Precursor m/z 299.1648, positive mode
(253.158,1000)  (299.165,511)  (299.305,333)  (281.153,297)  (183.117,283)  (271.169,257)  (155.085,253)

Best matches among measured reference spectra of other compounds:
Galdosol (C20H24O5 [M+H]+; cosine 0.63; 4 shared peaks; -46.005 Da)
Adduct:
[M+H-H2O]+
Predicted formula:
C19H24O4
Product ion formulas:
281.153 C19H21O2+, 271.169 C18H23O2+, 253.158 C18H21O+, 183.117 C14H15+, 155.085 C12H11+
Which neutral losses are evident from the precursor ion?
H2O (water) to 281.153, CO (carbon monoxide) to 271.169, CH2O2 (formic acid (or H2O + CO)) to 253.158
SMILES:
C12=C(C(=O)OC(=O)C3=CC(C)(C=C)CCC31O)C(C)(C)CCC2
Which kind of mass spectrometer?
Orbitrap ID-X
CE:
stepped or merged NCE 20/30/60
